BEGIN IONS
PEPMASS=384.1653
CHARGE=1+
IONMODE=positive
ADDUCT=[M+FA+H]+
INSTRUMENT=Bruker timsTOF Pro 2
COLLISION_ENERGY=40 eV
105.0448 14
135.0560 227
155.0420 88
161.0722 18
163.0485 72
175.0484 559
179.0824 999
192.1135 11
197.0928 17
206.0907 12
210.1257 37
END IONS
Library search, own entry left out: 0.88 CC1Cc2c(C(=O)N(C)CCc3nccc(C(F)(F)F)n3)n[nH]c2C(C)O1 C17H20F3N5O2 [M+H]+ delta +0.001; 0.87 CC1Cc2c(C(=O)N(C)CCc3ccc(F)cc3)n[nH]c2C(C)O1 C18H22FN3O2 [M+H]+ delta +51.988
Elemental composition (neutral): C18H19N5O2
Peak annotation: 179.0824 C9H11N2O2+; 175.0484 C9H7N2O2+; 163.0485 C8H7N2O2+; 135.0560 C7H7N2O+
Double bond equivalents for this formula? 12
Please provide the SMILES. COc1ccccc1CNC(=O)NCc1ccc(-n2cncn2)cc1
Which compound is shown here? 3-[(2-methoxyphenyl)methyl]-1-{[4-(1H-1,2,4-triazol-1-yl)phenyl]methyl}urea
